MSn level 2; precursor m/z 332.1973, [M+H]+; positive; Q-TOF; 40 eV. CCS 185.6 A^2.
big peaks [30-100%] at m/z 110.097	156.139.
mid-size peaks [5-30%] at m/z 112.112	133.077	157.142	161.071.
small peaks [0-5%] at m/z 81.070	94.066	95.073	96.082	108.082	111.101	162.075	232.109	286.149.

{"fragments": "161.071 C9H9N2O+, 156.139 C9H18NO+, 110.097 C7H12N+", "formula": "C18H25N3O3", "rdbe": "8", "groups": "amide; lactam; tertiary amine; benzene ring; piperidine", "smiles": "CCOCC1CCCN(CC(=O)N2CC(=O)Nc3ccccc32)C1", "name": "4-{2-[3-(ethoxymethyl)piperidin-1-yl]acetyl}-1,2,3,4-tetrahydroquinoxalin-2-one"}
